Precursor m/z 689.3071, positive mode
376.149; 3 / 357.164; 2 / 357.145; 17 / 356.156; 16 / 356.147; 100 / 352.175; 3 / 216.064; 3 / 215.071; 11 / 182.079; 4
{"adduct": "[2M+Na]+", "neutral_mass": "333.1576", "formula": "C18H23NO5", "smiles": "O=C(O)CN(C(=O)Cc1ccc2c(c1)CCCO2)C1CCOCC1", "instrument": "Bruker timsTOF Pro 2", "collision_energy": "40 eV", "ccs": "252.1"}
